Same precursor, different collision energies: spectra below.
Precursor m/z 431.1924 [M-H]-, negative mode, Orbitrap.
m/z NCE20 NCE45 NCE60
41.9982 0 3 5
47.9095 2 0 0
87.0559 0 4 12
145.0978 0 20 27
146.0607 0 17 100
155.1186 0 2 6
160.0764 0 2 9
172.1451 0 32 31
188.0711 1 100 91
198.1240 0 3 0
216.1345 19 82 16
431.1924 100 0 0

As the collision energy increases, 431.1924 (C21H27N4O6-) gives way to 146.0607 (C9H8NO-) as the dominant ion.
Assign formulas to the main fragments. 216.1345 C9H18N3O3-, 188.0711 C11H10NO2-, 172.1451 C8H18N3O-, 146.0607 C9H8NO-, 145.0978 C6H13N2O2-, 87.0559 C3H7N2O-
Which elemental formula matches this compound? C21H28N4O6
Canonical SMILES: Cc1c(CC(=O)NCCCCC(NC(=O)C(C)N)C(=O)O)c(=O)oc2cc(N)ccc12
What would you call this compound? D-Ala-Lys-AMCA
